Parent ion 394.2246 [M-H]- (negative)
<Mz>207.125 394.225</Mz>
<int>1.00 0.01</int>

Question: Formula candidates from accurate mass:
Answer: C18H34FNO7 (-0.1 ppm), C22H29N5O2 (-0.6 ppm), C19H30FN5O3 (-3.5 ppm), C17H35ClFN5S (+8.4 ppm); 37 CHNOPSFCl formulas within 10 ppm
Question: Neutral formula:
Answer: C22H29N5O2
Question: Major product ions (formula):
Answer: 207.125 C10H15N4O-
Question: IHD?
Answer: 11
Question: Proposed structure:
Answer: C1CN(C(=O)NC(c2ccccc2)C2CCC2)CCC1Nc1nccc(OC)n1
Question: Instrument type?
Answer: Bruker timsTOF Pro 2
Question: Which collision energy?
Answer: 20 eV
Question: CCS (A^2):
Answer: 207.6
